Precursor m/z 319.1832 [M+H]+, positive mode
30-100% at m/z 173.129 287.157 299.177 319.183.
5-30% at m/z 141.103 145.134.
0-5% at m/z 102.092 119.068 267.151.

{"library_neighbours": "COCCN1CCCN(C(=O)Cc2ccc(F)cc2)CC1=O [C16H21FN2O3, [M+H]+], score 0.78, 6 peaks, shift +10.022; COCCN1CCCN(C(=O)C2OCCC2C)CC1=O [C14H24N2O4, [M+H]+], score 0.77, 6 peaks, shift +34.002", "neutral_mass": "318.1755", "candidate_formulas": "C15H24F2N2O3 (+1.3 ppm), C18H26N2OS (-2.1 ppm), C20H27ClO (+2.8 ppm), C13H24ClFN6 (+7.6 ppm), C13H23F5N2O (+9.0 ppm); 27 CHNOPSFCl formulas within 10 ppm", "formula": "C15H24F2N2O3", "fragments": "299.177 C15H24FN2O3+, 287.157 C14H21F2N2O2+, 173.129 C8H17N2O2+", "smiles": "COCCN1CCCN(C(=O)C2CCC(F)(F)CC2)CC1=O", "instrument": "Bruker timsTOF Pro 2", "collision_energy": "20 eV", "ccs": "173.3"}
